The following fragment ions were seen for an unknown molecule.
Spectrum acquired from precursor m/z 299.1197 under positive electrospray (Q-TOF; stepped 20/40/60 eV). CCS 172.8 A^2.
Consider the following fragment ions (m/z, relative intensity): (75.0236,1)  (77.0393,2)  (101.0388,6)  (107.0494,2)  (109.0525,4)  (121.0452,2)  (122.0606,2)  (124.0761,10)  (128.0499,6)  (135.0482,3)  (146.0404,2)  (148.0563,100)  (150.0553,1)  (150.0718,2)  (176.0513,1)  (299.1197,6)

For [M+H]+ the neutral molecule weighs 299.1197 - 1.0073 = 298.1124.
Exam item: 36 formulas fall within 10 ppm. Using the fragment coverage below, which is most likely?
C14H16F2N2O3 -1.6 ppm, 98%
C17H15FN2O2 +2.2 ppm, 98%
C7H13F3N8O2 +3.6 ppm, 98%
Explained-intensity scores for C17H15FN2O2 and C14H16F2N2O3 are indistinguishable; the molecular formula is C17H15FN2O2 (+2.2 ppm, RDBE 11).
Given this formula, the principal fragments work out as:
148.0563 C9H7FN+, loss of C8H9NO2
128.0499 C9H6N+, loss of C8H10FNO2
124.0761 C7H10NO+, loss of C10H6FNO
109.0525 C6H7NO+, loss of C11H9FNO
101.0388 C8H5+, loss of C9H11FN2O2
Our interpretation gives 2-(6-fluoro-1H-indol-3-yl)-N-(3-hydroxy-4-methylphenyl)acetamide (C17H15FN2O2): c1cc(F)cc2[nH]cc(CC(=O)Nc3ccc(C)c(O)c3)c12
